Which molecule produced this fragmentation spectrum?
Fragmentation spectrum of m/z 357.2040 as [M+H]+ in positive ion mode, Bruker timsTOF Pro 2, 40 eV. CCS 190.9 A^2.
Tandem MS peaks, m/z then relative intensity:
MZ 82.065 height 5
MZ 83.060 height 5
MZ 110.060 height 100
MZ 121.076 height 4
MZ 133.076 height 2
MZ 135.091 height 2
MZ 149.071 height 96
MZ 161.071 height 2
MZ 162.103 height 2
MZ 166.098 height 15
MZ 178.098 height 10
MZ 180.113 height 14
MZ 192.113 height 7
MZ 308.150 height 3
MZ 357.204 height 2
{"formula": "C18H24N6O2", "smiles": "CN1C(=O)CC(CNC(=O)c2cn3c(n2)CCCC3)C1c1nccn1C"}
